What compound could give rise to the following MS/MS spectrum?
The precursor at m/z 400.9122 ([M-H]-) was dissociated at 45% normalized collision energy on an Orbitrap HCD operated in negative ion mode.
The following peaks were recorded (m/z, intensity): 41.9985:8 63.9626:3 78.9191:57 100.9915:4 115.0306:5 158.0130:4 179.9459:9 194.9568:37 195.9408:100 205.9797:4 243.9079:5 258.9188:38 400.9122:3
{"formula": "C12H8BrClN4O3S", "smiles": "N#Cc1cc(Br)cc(S(=O)(=O)NC(=O)Cn2cc(Cl)cn2)c1"}
